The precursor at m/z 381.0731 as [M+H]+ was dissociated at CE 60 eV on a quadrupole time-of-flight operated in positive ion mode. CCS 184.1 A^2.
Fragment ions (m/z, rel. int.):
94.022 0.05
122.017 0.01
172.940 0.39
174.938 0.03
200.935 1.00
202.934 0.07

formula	C16H18BrFN4O
smiles	CC(C)Cc1nnc2n1CCN(C(=O)c1ccc(Br)cc1F)C2
